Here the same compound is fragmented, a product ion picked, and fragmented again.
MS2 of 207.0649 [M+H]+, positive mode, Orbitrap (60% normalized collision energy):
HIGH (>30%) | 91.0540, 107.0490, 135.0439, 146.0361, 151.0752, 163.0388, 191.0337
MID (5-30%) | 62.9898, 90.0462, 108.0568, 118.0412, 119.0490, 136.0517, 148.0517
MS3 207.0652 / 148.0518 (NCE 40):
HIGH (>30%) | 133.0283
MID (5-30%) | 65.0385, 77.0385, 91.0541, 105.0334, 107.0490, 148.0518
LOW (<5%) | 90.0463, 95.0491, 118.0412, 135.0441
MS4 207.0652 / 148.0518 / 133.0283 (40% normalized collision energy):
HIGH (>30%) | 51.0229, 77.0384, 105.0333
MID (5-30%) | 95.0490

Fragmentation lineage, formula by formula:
C11H11O4+, minus C2H3O2 gives C9H8O2+, minus CH3 gives C8H5O2+
{"formula": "C11H10O4", "class": "Coumarins and derivatives", "np_class": "Shikimates and Phenylpropanoids / Coumarins", "smiles": "COc1cc2ccc(=O)oc2cc1OC", "name": "Scoparone", "reported_from": "Artemisia capillaris, Artemisia scoparia, Zanthoxylum nitidum, Citrus reticulata and 72 more"}
